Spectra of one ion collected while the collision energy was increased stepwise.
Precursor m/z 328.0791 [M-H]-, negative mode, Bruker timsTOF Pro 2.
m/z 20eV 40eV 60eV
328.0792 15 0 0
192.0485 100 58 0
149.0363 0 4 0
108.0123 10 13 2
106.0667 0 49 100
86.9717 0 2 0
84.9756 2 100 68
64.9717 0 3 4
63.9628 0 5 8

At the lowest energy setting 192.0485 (C10H10NOS-) is the base peak; at the highest, 106.0667 (C7H8N-) is.
What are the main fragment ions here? 192.0485 C10H10NOS-, 108.0123 C2H6NO2S-, 106.0667 C7H8N-, 84.9756 C3HOS-. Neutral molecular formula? C13H19N3O3S2. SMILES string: Cc1cccc(NC(=O)C2CSCN2S(=O)(=O)N(C)C)c1.
